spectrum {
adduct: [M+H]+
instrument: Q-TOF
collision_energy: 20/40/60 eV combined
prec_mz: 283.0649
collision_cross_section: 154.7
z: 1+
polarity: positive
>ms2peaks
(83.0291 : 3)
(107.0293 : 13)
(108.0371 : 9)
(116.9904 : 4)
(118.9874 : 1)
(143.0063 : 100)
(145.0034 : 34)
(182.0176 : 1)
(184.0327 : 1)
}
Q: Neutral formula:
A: C13H12ClFN2O2
Q: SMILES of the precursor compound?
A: Cc1cc(C(=O)N(C)Cc2c(F)cccc2Cl)no1
Q: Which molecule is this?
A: N-[(2-chloro-6-fluorophenyl)methyl]-N,5-dimethyl-1,2-oxazole-3-carboxamide
